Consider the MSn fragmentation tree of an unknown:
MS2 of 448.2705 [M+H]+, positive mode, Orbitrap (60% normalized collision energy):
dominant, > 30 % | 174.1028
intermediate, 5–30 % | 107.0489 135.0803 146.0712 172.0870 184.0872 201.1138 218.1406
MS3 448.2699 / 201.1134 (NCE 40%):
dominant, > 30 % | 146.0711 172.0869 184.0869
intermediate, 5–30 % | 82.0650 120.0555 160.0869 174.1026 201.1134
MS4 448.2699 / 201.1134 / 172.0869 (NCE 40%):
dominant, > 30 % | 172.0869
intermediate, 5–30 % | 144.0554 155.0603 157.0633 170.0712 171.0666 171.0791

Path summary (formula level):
C26H34N5O2+, minus C15H21NO2 gives C11H13N4+, minus CH3N gives C10H10N3+
What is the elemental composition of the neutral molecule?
C26H33N5O2
Structural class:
Benzenoids > Benzene and substituted derivatives
Annotation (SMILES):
CCOc1ccc(CC(=O)N2CCC3(CC2)Nc2cccnc2N=C3NC2CCCC2)cc1
Assigned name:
1-[3'-(CYCLOPENTYLAMINO)-1'H-SPIRO[PIPERIDINE-4,2'-PYRIDO[2,3-B]PYRAZIN]-1-YL]-2-(4-ETHOXYPHENYL)ETHAN-1-ONE
